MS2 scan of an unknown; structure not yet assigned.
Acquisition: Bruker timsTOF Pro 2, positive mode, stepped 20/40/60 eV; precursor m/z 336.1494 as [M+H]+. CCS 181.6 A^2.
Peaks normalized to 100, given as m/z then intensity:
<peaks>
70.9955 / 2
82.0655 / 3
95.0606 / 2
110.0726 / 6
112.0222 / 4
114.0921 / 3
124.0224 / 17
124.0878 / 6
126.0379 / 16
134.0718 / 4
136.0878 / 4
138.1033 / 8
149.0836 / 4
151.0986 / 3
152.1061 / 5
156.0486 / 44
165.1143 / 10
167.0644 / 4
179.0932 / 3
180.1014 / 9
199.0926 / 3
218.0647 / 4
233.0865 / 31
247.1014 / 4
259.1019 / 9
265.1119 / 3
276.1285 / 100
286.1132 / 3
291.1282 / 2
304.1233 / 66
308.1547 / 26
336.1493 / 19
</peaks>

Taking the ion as [M+H]+, the neutral mass is 336.1494 - 1.0073 = 335.1421 Da.
Filtering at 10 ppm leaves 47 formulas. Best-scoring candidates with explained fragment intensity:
C15H21N5O2S +1.6 ppm, 99%
C12H22FN5O3S -1.8 ppm, 90%
C13H26N3O3PS -3.4 ppm, 93%
C14H25NO6S +5.6 ppm, 92%
The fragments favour C15H21N5O2S (+1.6 ppm; RDBE 8).
Key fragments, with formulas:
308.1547 C14H22N5OS+, loss of carbon monoxide (CO)
304.1233 C14H18N5OS+, loss of methanol (CH4O)
276.1285 C13H18N5S+, loss of C2H4O2
233.0865 C11H13N4S+, loss of C4H9NO2
156.0486 C7H10NOS+, loss of C8H12N4O
126.0379 C6H8NS+, loss of C9H14N4O2
124.0224 C6H6NS+, loss of C9H16N4O2
These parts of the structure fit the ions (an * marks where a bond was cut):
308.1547 *CN(CCN(*)c1cnn(C)c1)Cc1csc(C(C)OC)n1
304.1233 *C(C)c1nc(CN2CCN(c3cnn(C)c3)C(=O)C2)cs1
156.0486 *Cc1csc(C(C)OC)n1
126.0379 *Cc1csc(C(*)C)n1
Best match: 4-{[2-(1-methoxyethyl)-1,3-thiazol-4-yl]methyl}-1-(1-methyl-1H-pyrazol-4-yl)piperazin-2-one (C15H21N5O2S), SMILES COC(C)c1nc(CN2CCN(c3cnn(C)c3)C(=O)C2)cs1
